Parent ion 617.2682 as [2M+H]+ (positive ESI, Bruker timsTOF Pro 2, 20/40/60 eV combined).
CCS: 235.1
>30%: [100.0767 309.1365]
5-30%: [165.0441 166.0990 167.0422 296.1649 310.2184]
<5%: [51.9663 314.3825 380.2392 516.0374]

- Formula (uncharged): C16H21ClN2O2
- Which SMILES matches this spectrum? c12ccc(Cl)cc1C(NC(=O)C1CC(OC)CN1)CCC2
- Putative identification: (2R,4R)-N-[(1S)-7-chloro-1,2,3,4-tetrahydronaphthalen-1-yl]-4-methoxypyrrolidine-2-carboxamide
